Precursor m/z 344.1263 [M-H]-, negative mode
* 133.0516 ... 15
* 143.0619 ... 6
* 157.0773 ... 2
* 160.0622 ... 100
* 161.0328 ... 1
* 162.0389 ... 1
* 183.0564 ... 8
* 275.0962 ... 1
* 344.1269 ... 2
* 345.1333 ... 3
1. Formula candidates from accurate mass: C18H15N7O (-0.7 ppm), C10H19N9O3S (+1.2 ppm), C12H20ClF4N5 (-2.2 ppm), C12H28ClN3O2S2 (+7.0 ppm), C13H21FN5O3P (-8.8 ppm); 61 CHNOPSFCl formulas within 10 ppm
2. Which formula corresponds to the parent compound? C18H15N7O
3. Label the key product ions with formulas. 183.0564 C11H7N2O-, 160.0622 C7H6N5-
4. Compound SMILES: O=C(NCc1ccnc2ccccc12)Nc1cccnc1-n1cncn1
5. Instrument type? Bruker timsTOF Pro 2
6. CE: 20 eV
7. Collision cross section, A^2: 193.6
